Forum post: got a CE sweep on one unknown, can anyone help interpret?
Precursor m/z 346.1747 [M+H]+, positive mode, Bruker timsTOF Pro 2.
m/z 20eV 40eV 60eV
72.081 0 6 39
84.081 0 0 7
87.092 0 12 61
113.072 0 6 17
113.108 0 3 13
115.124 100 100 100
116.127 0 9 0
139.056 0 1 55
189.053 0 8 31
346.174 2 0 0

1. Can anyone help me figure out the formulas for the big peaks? 189.053 C9H8F3O+; 115.124 C6H15N2+; 113.108 C6H13N2+; 113.072 C5H9N2O+; 87.092 C4H11N2+; 72.081 C4H10N+
2. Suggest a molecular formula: C16H22F3N3O2
3. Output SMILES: COc1ccc(C(NC(=O)N2CCCN(C)CC2)C(F)(F)F)cc1
